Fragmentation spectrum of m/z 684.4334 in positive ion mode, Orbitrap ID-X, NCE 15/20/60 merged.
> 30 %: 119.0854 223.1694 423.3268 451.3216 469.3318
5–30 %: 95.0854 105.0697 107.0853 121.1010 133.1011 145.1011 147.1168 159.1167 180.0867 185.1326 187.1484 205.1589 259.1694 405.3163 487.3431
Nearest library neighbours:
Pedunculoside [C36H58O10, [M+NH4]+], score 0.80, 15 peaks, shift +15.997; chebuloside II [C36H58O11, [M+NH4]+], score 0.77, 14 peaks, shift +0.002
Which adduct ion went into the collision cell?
[M+NH4]+
Neutral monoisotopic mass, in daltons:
666.3979
Assigned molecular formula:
C36H58O11
Proposed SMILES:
OC1C(CO)OC(OC(=O)C23CCC(C)(C)C(O)C2C2=CCC4C5(C)CC(O)C(O)C(C)(C)C5C(O)CC4(C)C2(C)CC3)C(O)C1O
